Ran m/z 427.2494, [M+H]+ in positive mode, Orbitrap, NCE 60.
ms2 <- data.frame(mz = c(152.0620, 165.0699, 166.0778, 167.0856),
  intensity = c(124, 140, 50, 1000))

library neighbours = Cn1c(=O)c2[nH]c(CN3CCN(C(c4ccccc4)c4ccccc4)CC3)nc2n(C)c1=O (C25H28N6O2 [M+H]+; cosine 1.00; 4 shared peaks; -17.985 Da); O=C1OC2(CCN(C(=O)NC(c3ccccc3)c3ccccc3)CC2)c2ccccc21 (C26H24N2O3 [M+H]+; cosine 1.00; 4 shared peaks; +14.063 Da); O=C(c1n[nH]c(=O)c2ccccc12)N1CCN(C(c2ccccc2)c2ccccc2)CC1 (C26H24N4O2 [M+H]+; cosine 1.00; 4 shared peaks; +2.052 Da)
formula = C27H30N4O
fragments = 167.0856 C13H11+, 166.0778 C13H10+, 165.0699 C13H9+
class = Benzenoids > Benzene and substituted derivatives > Diphenylmethanes
smiles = O=c1[nH]c2ccccc2n1CCCN1CCN(C(c2ccccc2)c2ccccc2)CC1
name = oxatomide
